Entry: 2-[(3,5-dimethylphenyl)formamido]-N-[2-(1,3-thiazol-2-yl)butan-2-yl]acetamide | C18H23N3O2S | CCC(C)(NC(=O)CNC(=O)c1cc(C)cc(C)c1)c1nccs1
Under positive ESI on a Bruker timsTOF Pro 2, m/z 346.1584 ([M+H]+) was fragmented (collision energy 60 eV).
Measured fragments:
77.039 (0.184)
79.055 (0.209)
86.006 (0.098)
98.007 (0.780)
99.014 (0.370)
103.055 (0.165)
105.071 (1.000)
112.022 (0.186)
124.022 (0.143)
125.030 (0.496)
133.066 (0.663)
140.054 (0.891)
